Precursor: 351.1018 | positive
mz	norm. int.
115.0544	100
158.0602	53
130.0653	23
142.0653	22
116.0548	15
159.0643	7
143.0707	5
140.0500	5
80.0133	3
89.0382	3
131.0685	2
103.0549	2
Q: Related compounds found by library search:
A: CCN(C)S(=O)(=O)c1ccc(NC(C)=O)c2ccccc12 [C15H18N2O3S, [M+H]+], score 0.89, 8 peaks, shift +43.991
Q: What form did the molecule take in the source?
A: [M+H]+
Q: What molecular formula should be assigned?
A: C16H18N2O5S
Q: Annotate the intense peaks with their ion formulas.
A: 142.0653 C10H8N+; 140.0500 C10H6N+
Q: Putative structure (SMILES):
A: c1cc(NC(C)=O)c2ccccc2c1S(=O)(=O)N(C)CCC(=O)O
Q: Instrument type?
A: Bruker timsTOF Pro 2
Q: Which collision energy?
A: 60 eV
Q: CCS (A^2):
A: 170.6
